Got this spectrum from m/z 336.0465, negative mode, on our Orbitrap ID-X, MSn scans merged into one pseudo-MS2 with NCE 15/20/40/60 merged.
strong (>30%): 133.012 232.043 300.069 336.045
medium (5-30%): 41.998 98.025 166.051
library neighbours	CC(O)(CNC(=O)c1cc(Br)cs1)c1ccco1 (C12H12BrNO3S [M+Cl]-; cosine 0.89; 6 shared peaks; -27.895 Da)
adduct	[M+Cl]-
formula	C16H15NO3S
fragments	300.069 C16H14NO3S-, 232.043 C12H10NO2S-, 166.051 C8H8NO3-, 133.012 C8H5S-, 41.998 CNO-
diagnostic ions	41.998 = cyanate
smiles	CC(O)(CNC(=O)c1cc2ccccc2s1)c1ccco1
